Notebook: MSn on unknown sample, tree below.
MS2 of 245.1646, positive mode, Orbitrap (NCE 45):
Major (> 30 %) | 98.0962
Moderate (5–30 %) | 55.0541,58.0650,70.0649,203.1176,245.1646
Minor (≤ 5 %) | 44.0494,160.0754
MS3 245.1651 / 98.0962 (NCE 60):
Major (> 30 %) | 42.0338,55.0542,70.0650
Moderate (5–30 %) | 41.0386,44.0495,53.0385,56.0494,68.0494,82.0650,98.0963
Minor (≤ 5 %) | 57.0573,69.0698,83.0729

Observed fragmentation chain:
C15H21N2O+, minus C9H9NO gives C6H12N+
ADDUCT	[M+H]+
FORMULA	C15H20N2O
CLASS	Lupin alkaloids
SMILES	C(C=C)CN1CC2CC(C1)c1cccc(=O)n1C2
NAME	Rhombifoline
MAIN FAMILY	Fabaceae
